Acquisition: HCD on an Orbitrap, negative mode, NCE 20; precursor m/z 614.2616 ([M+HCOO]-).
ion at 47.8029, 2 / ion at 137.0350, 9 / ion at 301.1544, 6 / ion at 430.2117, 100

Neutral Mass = 569.2638
Candidate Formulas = C32H35N5O5 (-0.7 ppm), C31H38F2N3O3P (+2.7 ppm), C22H36ClF4N9O2 (+3.0 ppm), C26H48ClNO6S2 (+3.9 ppm); 189 CHNOPSFCl formulas within 5 ppm
Formula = C32H35N5O5
Fragments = 430.2117 C26H28N3O3-; 301.1544 C17H21N2O3-; 137.0350 C6H5N2O2-
Smiles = COc1ccc(C2(CNC(=O)C(Cc3c[nH]c4ccccc34)NC(=O)Nc3ccc([N+](=O)[O-])cc3)CCCCC2)cc1
Name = ML-18
